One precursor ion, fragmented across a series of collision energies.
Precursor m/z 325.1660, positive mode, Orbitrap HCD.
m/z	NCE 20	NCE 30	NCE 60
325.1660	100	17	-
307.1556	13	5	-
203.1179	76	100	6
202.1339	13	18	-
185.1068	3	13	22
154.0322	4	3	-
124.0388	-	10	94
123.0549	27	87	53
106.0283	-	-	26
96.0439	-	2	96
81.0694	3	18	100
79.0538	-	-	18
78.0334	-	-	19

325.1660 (C18H21N4O2+) rules the low-energy spectrum, and 81.0694 (C6H9+) rules the high-energy one.
{"adduct": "[M+H]+", "fragments": "307.1556 C18H19N4O+; 203.1179 C12H15N2O+; 202.1339 C12H16N3+; 185.1068 C12H13N2+; 123.0549 C6H7N2O+; 106.0283 C6H4NO+; 96.0439 C5H6NO+; 81.0694 C6H9+", "formula": "C18H20N4O2", "smiles": "O=C(NC1CCCCC1NC(=O)c1ccccn1)c1ccccn1"}
